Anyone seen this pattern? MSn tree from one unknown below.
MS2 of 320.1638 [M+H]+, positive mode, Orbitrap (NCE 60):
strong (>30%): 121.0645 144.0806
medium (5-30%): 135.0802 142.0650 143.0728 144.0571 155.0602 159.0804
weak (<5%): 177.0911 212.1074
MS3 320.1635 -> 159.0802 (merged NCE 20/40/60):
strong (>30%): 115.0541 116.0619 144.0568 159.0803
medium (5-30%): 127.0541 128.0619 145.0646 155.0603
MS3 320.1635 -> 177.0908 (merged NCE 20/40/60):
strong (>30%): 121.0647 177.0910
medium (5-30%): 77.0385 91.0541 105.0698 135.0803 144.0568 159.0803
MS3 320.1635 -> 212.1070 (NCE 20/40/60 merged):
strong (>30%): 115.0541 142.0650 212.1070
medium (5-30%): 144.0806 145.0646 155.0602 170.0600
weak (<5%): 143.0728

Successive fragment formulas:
C21H22NO2+ -(C10H11NO)-> C11H11O+
C21H22NO2+ -(C10H9N)-> C11H13O2+
C21H22NO2+ -(C7H8O)-> C14H14NO+
Question: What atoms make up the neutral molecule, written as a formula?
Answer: C21H21NO2
Question: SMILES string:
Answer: O(C)c1ccc(CCCC(=O)Nc2ccc3ccccc3c2)cc1
